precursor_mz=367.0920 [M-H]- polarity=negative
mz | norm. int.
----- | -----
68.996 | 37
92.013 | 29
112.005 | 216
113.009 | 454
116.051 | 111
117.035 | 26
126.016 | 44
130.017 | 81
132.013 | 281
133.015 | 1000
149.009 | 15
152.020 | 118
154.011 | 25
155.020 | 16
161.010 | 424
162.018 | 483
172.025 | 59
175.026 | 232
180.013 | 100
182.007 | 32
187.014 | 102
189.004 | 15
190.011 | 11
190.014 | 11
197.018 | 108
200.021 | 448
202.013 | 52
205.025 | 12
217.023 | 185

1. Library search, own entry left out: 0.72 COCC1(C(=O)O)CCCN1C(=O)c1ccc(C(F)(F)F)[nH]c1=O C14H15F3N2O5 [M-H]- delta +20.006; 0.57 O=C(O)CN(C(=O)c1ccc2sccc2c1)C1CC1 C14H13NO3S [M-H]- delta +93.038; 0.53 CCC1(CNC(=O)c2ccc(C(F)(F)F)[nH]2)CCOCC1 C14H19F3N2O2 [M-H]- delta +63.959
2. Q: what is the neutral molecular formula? C17H15F3N2O4
3. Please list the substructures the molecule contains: ester, amide, methoxy, benzene ring, pyridine, trifluoromethyl
4. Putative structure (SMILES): COC(=O)C(Cc1ccccc1)NC(=O)c1ccc(C(F)(F)F)[nH]c1=O
5. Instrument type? Bruker timsTOF Pro 2
6. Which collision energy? 60 eV
7. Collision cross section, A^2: 182.3
